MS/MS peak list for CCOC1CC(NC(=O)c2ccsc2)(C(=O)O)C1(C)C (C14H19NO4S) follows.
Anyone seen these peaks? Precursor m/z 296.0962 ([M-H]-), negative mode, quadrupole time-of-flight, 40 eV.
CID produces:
82.9964	100
107.0382	2
107.9914	7
109.0120	49
118.0292	14
122.0598	3
126.0011	2
136.9942	79
152.0175	50
172.0775	3
180.0126	2
196.0068	5
206.0648	6
CCS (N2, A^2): 172.8
